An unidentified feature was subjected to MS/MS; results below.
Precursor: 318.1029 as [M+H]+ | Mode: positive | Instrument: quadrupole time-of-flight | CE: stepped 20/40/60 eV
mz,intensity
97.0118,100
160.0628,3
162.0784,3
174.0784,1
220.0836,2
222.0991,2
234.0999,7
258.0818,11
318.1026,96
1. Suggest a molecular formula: C14H15N5O2S
2. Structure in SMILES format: COC(=O)Cn1ncc2c(N(C)Cc3ccsc3)ncnc21
